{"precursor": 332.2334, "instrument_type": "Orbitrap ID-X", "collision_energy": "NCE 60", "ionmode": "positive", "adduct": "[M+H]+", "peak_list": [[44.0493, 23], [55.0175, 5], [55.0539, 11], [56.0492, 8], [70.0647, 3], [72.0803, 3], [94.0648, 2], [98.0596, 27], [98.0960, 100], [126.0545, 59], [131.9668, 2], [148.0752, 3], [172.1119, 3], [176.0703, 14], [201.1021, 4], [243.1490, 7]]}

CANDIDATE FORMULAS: C19H29N3O2 (+0.4 ppm), C16H30FN3O3 (-3.0 ppm), C14H29F4N3O (+4.4 ppm); 7 CHNOPSFCl formulas within 5 ppm
FORMULA: C19H29N3O2
PRECURSOR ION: C19H30N3O2+
SMILES: C(CNC(=O)CCC(=O)Nc1ccc(C(C)C)cc1)N1CCCC1
